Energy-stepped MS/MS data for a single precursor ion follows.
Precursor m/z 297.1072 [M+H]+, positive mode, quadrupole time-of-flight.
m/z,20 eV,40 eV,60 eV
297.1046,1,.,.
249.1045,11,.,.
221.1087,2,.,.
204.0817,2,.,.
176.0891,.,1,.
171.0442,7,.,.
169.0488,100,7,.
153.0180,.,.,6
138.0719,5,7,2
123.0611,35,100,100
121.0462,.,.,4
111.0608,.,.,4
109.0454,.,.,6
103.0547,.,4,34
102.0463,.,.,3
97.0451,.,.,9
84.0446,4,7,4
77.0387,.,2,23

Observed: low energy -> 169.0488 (C9H10FS+) base peak; high energy -> 123.0611 (C8H8F+) base peak.
Which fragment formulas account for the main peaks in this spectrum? 249.1045 C13H14FN2O2+, 169.0488 C9H10FS+, 123.0611 C8H8F+, 103.0547 C8H7+, 77.0387 C6H5+. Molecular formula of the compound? C14H17FN2O2S. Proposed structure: C(SC)c1cc(F)ccc1CNC(=O)C1CCC(=O)N1.
